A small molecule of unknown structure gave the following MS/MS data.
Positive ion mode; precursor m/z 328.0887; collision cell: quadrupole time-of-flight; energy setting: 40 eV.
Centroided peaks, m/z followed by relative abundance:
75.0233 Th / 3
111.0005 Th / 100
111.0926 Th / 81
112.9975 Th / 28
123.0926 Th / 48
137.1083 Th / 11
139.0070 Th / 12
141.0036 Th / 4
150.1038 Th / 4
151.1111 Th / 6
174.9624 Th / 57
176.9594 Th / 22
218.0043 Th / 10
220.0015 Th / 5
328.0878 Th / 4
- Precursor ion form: [M+H]+
- Mass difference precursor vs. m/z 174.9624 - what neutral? C8H15N3
- What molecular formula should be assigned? C14H18ClN3O2S
- Total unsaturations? 7
- Present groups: sulfonamide, benzene ring, pyrazole, aryl chloride
- Structure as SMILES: Cc1nn(CCNS(=O)(=O)c2ccc(Cl)cc2)c(C)c1C
